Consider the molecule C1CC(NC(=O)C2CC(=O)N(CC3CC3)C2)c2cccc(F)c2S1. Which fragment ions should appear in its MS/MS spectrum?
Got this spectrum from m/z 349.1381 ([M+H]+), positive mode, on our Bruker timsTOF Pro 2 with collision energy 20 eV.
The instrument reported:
84.081 (46, C5H10N+), 112.039 (28, C5H6NO2+), 129.066 (242, C5H9N2O2+), 134.053 (21, C9H7F+), 141.066 (85, C6H9N2O2+), 167.033 (999, C9H8FS+), 169.030 (56), 183.113 (415, C9H15N2O2+), 349.138 (372, C18H22FN2O2S+)
CCS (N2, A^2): 187.2
